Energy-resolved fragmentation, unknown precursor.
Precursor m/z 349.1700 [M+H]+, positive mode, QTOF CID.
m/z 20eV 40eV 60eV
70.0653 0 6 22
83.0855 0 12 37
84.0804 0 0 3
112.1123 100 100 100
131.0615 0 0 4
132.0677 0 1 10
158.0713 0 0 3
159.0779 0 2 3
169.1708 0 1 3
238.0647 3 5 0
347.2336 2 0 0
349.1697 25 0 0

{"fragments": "132.0677 C8H8N2+, 112.1123 C7H14N+, 83.0855 C6H11+, 70.0653 C4H8N+", "formula": "C17H24N4O2S", "smiles": "CC1CCNCCC1Nc1cnn(-c2ccccc2S(C)(=O)=O)c1"}
